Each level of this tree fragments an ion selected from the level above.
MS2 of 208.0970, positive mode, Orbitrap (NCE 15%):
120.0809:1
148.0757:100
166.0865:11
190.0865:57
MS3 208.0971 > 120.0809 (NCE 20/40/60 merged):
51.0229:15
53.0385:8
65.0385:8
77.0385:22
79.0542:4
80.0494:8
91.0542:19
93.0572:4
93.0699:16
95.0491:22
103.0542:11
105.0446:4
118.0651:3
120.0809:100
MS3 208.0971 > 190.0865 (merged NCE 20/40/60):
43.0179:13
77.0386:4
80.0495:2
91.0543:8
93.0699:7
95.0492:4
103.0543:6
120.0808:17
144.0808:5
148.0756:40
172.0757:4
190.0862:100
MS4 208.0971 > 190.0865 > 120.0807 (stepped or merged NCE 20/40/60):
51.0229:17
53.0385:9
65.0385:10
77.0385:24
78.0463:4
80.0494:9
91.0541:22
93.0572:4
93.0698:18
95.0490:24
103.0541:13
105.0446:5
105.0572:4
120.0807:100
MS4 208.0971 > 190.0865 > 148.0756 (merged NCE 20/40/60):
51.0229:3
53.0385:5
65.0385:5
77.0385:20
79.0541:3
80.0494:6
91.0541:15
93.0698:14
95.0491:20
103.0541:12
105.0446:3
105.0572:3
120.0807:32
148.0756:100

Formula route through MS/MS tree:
C11H14NO3+ -(C3H4O3)-> C8H10N+
C11H14NO3+ -(H2O)-> C11H12NO2+ -(C3H2O2)-> C8H10N+
C11H14NO3+ -(H2O)-> C11H12NO2+ -(C2H2O)-> C9H10NO+
adduct: [M+H]+
formula: C11H13NO3
smiles: CC(=O)Nc1c(C)cc(C)cc1C(=O)O
